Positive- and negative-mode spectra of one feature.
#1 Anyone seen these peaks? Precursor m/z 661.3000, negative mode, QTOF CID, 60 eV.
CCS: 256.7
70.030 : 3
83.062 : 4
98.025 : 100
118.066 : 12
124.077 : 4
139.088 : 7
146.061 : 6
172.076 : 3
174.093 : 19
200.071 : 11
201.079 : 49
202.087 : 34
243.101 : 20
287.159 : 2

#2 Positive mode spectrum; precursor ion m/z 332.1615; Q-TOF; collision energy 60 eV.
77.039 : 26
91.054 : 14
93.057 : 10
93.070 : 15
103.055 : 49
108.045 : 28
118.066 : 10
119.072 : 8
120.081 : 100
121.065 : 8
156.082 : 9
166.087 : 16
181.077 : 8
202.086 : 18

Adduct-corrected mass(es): 331.1536 from 661.3000 as [2M-H]-; 331.1542 from 332.1615 as [M+H]+.
FORMULA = C17H21N3O4
FRAGMENTS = from the [2M-H]- precursor, 202.087 C12H12NO2-, 200.071 C12H10NO2-, 174.093 C11H12NO-, 139.088 C7H11N2O-, 118.066 C8H8N-
SMILES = CC(C)c1noc(CCC(=O)Nc2ccc(C(C)C(=O)O)cc2)n1
